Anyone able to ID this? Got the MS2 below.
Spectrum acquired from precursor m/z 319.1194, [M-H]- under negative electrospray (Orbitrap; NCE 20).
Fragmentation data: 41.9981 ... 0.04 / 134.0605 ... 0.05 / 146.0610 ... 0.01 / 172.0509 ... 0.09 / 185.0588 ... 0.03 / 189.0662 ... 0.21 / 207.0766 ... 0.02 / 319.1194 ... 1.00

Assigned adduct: [M-H]-. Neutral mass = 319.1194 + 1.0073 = 320.1267 Da.
There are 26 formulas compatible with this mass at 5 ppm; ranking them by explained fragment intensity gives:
C18H16N4O2 -2.0 ppm, 95%
C9H18FN8O2P -2.4 ppm, 76%
C10H18ClFN8O -2.9 ppm, 76%
The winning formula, C18H16N4O2, shows a -2.0 ppm deviation and RDBE 13.
Reading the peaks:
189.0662 C10H9N2O2-, loss of C8H6N2
185.0588 C10H7N3O-, loss of C8H8NO
172.0509 C9H6N3O-, loss of C9H9NO
134.0605 C8H8NO-, loss of C10H7N3O
41.9981 CNO-, loss of C17H15N3O; cyanate
The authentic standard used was N-[2-(3-carbamoylphenyl)ethyl]quinoxaline-6-carboxamide, C18H16N4O2, SMILES c1(C(N)=O)cccc(CCNC(=O)c2ccc3nccnc3c2)c1.
